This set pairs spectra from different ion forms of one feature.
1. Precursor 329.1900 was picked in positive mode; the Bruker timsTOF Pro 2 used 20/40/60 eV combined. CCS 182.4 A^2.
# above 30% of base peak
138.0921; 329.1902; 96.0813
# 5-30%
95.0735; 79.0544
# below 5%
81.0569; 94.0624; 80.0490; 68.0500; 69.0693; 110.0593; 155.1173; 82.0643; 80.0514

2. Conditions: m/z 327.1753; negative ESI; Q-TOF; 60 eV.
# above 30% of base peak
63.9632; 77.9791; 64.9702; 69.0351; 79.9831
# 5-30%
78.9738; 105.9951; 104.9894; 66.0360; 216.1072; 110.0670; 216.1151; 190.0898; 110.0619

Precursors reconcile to 328.1827 from 329.1900 as [M+H]+; 328.1826 from 327.1753 as [M-H]-.
Anyone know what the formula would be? C16H28N2O3S
Fragment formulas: from the [M+H]+ precursor, 138.0921 C8H12NO+; 96.0813 C6H10N+; 95.0735 C6H9N+; 81.0569 C5H7N+; 80.0490 C5H6N+
Output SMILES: Cc1noc(C)c1CC(C)NS(=O)(=O)CCC1CCCCC1
